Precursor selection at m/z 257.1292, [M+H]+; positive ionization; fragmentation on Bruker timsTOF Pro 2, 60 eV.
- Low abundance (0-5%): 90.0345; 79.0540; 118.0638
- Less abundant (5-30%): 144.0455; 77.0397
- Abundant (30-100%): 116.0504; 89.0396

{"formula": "C15H16N2O2", "smiles": "O=C(c1cc2ccccn2c1)N1CC(O)C2(CC2)C1"}
